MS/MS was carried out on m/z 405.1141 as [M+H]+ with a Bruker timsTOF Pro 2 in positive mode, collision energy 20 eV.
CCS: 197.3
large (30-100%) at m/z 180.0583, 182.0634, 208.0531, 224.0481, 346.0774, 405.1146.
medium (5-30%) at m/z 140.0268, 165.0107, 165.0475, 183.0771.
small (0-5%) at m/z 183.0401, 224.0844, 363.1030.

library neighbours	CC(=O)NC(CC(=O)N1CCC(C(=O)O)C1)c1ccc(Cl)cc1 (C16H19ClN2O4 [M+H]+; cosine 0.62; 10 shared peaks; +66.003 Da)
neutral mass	404.1058
formula	C21H22Cl2N2O2
rdbe	11
smiles	CC(=O)NC(CC(=O)N1CCCC1c1ccc(Cl)cc1)c1ccc(Cl)cc1
name	N-[1-(4-chlorophenyl)-3-[2-(4-chlorophenyl)pyrrolidin-1-yl]-3-oxopropyl]acetamide
